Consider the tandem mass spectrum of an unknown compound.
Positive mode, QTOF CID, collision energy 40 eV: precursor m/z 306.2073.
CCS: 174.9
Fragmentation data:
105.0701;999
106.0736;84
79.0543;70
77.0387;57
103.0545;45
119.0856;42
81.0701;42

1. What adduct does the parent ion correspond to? [M+H]+
2. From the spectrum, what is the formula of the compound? C18H27NO3
3. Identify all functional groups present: amide; benzene ring
4. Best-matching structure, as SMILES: Cc1ccccc1CN(C)C(=O)C(C)OCC1CCCCO1
